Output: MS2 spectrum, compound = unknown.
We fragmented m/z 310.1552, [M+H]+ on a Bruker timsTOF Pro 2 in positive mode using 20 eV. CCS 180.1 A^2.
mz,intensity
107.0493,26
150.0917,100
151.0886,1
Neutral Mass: 309.1477
Precursor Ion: C18H20N3O2+
Fragments: 150.0917 C9H12NO+, 107.0493 C7H7O+
Formula: C18H19N3O2
Smiles: Cc1ccc(-c2noc(CN(C)Cc3cccc(O)c3)n2)cc1
